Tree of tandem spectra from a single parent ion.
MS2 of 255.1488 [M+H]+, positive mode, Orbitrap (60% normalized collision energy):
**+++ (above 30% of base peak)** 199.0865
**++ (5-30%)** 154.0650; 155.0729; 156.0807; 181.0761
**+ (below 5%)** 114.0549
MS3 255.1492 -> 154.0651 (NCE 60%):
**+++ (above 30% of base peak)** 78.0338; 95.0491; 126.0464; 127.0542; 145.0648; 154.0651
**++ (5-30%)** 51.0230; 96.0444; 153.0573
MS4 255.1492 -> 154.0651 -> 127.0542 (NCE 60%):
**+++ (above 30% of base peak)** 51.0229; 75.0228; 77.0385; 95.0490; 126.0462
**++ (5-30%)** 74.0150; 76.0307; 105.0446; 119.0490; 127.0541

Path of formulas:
C16H19N2O+ -(C5H11NO)-> C11H8N+ -(CHN)-> C10H7+
formula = C16H18N2O
smiles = CC(C)(C)NC(=O)c1cccc(-c2ccncc2)c1
